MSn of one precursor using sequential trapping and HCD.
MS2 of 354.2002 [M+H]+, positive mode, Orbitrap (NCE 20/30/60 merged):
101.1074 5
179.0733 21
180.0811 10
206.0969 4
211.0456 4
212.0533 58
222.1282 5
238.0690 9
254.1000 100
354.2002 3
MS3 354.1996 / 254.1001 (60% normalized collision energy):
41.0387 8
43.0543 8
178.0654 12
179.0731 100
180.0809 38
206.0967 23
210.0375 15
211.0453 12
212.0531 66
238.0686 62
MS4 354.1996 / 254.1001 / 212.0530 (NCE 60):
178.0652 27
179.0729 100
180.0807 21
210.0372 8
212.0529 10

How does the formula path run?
C21H28N3S+, minus C5H12N2 gives C16H16NS+, minus C3H6 gives C13H10NS+
Candidate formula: C21H27N3S
Structure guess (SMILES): CC(C)c1ccc2c(c1)C(N1CCN(C)CC1)Cc1cccnc1S2
